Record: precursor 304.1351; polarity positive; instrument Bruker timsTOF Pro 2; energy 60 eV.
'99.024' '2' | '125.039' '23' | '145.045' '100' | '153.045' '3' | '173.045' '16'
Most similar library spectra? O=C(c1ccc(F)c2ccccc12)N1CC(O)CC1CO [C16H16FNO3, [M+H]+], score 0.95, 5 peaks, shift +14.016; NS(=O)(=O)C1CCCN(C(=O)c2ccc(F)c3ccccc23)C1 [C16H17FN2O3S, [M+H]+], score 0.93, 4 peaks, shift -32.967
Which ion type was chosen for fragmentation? [M+H]+
Anyone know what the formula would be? C17H18FNO3
State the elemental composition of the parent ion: C17H19FNO3+
Identify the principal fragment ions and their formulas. 145.045 C10H6F+; 125.039 C10H5+
Molecular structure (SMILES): COC1CC(CO)N(C(=O)c2ccc(F)c3ccccc23)C1
